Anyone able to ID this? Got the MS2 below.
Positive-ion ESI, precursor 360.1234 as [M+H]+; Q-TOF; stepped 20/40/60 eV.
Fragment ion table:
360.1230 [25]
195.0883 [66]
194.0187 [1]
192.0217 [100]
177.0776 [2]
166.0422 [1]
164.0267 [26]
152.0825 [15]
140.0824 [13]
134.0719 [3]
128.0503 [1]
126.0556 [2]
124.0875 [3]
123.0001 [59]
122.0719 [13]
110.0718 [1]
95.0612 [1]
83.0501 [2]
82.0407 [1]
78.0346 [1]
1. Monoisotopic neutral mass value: 359.1149
2. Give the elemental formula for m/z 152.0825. C7H10N3O+
3. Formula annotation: C17H18ClN5O2
4. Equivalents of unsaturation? 11
5. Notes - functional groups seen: amide; benzene ring; indole; aryl chloride
6. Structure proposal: Cn1c(C(=O)NCC2CCOC2c2ncn[nH]2)c(Cl)c2ccccc21
7. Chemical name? 3-chloro-1-methyl-N-{[(2S,3S)-2-(1H-1,2,4-triazol-5-yl)oxolan-3-yl]methyl}-1H-indole-2-carboxamide
